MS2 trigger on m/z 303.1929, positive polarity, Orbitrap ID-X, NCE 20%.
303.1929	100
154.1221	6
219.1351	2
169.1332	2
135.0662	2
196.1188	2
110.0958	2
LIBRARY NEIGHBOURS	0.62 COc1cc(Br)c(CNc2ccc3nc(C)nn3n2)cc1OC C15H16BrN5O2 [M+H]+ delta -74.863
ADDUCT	[M+H]+
NEUTRAL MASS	302.1855
FORMULA	C15H22N6O
FRAGMENTS	154.1221 C9H16NO+
SMILES	Cc1cc(NC2CCN(C3CCOCC3)C2)n2ncnc2n1
